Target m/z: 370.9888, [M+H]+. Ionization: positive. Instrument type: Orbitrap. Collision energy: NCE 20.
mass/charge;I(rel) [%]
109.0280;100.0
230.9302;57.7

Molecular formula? C13H11IN2O3
Label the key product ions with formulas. 230.9302 C7H4IO+, 109.0280 C6H5O2+
Chemical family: Benzenoids > Benzene and substituted derivatives > Benzoic acids and derivatives
Substructure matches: amide; benzene ring; furan
Output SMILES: Cc1occc1C(=O)NNC(=O)c1ccccc1I
